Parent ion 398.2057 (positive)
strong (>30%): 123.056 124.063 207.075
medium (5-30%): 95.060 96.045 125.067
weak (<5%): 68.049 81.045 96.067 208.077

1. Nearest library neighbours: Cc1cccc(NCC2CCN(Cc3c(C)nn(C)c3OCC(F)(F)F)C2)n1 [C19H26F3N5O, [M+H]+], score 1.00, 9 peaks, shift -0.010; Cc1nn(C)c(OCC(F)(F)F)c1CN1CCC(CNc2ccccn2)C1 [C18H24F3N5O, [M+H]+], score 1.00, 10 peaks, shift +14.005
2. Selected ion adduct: [M+H]+
3. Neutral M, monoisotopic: 397.1977
4. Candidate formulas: C20H26F3N3O2 (+1.8 ppm), C18H37ClNO2PS (+3.3 ppm), C19H28FN3O5 (-7.2 ppm), C19H34ClF2NOS (-8.4 ppm), C16H22F3N9 (+8.6 ppm); 70 CHNOPSFCl formulas within 10 ppm
5. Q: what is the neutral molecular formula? C20H26F3N3O2
6. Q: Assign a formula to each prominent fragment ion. 207.075 C8H10F3N2O+, 124.063 C6H8N2O+, 123.056 C6H7N2O+, 96.045 C5H6NO+, 95.060 C5H7N2+
7. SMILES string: c1cccc(COC2CCN(Cc3c(C)nn(C)c3OCC(F)(F)F)CC2)c1
8. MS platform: Bruker timsTOF Pro 2
9. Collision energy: 60 eV
10. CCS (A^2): 192.3
